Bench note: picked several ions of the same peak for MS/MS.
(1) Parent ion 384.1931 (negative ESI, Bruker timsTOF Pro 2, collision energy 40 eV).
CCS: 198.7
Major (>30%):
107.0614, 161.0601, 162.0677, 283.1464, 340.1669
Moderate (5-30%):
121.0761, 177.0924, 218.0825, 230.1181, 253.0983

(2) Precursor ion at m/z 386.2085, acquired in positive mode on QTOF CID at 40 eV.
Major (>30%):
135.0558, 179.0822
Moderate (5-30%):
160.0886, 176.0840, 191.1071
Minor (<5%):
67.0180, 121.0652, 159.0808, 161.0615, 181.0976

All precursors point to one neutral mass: 385.2004 from 384.1931 as [M-H]-, 385.2012 from 386.2085 as [M+H]+.
Question: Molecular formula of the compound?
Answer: C21H27N3O4
Question: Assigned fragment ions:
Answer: from the [M-H]- precursor, 340.1669 C19H22N3O3-, 253.0983 C15H13N2O2-, 218.0825 C12H12NO3-, 162.0677 C8H8N3O-, 107.0614 C6H7N2-
Question: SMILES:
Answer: COc1cc(CC2CN(C(=O)c3n[nH]c4c3CC(C)OC4C)C2)cc(OC)c1
